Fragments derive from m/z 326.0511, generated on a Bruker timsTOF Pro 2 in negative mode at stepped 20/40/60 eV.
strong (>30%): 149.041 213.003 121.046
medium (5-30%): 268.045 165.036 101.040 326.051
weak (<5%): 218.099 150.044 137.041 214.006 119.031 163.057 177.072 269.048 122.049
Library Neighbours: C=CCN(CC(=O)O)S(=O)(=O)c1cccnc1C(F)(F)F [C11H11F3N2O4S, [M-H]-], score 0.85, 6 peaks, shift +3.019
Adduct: [M-H]-
Neutral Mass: 327.0577
Formula: C14H14FNO5S
Fragments: 213.003 C9H6FO3S-; 149.041 C9H6FO-; 121.046 C8H6F-
Smiles: C=CCN(CC(=O)O)S(=O)(=O)c1oc2ccc(F)cc2c1C
